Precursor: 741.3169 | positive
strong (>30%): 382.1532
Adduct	[2M+Na]+
Formula	C22H21N3O2
Precursor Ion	C44H42N6NaO4+
Instrument	Bruker timsTOF Pro 2
Collision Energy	20 eV
Ccs	263.1
